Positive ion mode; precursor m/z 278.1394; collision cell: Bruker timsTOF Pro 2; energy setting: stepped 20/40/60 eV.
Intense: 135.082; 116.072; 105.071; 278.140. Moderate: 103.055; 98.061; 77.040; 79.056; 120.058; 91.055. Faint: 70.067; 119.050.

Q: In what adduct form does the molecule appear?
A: [M+H]+
Q: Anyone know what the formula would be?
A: C15H19NO4
Q: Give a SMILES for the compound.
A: COc1cccc(C(C)C(=O)N2CCC(C(=O)O)C2)c1
Q: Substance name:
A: 1-[2-(3-methoxyphenyl)propanoyl]pyrrolidine-3-carboxylic acid
